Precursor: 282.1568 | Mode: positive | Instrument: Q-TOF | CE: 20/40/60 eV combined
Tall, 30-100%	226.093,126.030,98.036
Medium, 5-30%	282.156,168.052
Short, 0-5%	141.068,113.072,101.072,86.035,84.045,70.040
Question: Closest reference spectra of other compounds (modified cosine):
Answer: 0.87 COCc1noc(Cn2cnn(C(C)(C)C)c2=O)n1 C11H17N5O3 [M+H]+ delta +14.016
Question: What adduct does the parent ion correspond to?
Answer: [M+H]+
Question: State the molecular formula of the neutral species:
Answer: C12H19N5O3
Question: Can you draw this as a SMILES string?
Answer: n1oc(Cn2cnn(C(C)(C)C)c2=O)nc1C(C)OC
Question: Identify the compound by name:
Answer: 1-tert-butyl-4-{[3-(1-methoxyethyl)-1,2,4-oxadiazol-5-yl]methyl}-4,5-dihydro-1H-1,2,4-triazol-5-one
